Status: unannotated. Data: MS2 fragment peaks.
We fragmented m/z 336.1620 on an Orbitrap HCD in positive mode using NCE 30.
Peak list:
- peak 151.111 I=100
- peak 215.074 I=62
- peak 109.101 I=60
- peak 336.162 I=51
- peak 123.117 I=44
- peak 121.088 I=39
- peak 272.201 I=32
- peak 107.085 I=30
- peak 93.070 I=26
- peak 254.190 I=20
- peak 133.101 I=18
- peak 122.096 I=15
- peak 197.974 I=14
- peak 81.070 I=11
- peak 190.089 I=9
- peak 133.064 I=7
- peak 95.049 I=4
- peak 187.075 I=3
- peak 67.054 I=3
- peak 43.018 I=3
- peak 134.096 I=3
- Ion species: [M+H]+
- What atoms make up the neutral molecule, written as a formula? C18H25NO3S
- Structure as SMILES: Cc1ccc(NS(=O)(=O)CC23CCC(CC2=O)C3(C)C)cc1C
